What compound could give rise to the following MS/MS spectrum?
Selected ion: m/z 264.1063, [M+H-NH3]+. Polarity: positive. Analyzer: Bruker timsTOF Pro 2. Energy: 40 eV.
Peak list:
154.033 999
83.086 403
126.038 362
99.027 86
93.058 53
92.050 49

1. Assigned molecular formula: C14H20N2O2S
2. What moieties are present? amide, thiophene
3. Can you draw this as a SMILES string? c1(C)sc(NC(=O)C2CCCCC2)c(C(N)=O)c1C
